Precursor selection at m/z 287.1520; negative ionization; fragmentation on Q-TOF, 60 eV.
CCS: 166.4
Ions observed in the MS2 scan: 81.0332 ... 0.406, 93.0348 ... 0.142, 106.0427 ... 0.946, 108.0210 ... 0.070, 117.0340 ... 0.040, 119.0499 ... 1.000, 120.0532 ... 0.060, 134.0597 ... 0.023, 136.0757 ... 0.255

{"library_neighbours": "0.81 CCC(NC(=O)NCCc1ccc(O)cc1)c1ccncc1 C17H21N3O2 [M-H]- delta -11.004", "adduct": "[M-H]-", "formula": "C15H20N4O2", "groups": "phenol, urea, benzene ring, pyrazole", "smiles": "CC(C)n1cc(NC(=O)NCCc2ccc(O)cc2)cn1"}
